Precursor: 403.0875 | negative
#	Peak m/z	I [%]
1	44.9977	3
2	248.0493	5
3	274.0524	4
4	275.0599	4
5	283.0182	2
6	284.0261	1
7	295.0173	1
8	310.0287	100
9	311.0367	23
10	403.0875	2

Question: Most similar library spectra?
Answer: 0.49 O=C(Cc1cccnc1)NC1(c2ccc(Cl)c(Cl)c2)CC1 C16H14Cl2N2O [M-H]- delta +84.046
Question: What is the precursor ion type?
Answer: [M-H]-
Question: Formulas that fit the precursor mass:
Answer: C21H16N4O3S (+1.2 ppm), C21H14ClFN6 (-1.2 ppm), C19H18F2N4S2 (+1.7 ppm), C26H13FN2O2 (-3.3 ppm); 112 CHNOPSFCl formulas within 5 ppm
Question: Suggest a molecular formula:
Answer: C21H14ClFN6
Question: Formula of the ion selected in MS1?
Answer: C21H13ClFN6-
Question: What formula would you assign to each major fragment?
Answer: 310.0287 C15H6ClFN5-, 274.0524 C15H5FN5-
Question: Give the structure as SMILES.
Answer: N#Cc1cnc2cnc(NCc3cccnc3)cc2c1Nc1ccc(F)c(Cl)c1
Question: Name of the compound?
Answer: Tpl2 Kinase Inhibitor
Question: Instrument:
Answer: Orbitrap ID-X
Question: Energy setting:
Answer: 45% (normalized)
